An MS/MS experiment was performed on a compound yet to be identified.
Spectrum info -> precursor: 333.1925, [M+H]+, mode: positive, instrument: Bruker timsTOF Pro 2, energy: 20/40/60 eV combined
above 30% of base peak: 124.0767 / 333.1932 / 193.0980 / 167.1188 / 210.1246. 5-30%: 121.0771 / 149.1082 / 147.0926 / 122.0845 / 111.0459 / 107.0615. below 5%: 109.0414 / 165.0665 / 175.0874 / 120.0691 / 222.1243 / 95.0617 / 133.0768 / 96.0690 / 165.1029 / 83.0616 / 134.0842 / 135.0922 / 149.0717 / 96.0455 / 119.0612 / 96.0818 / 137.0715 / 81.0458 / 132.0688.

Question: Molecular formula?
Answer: C17H24N4O3
Question: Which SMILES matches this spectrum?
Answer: CCc1nc(C)c(CNC(=O)C2CCCOC2c2nccn2C)o1
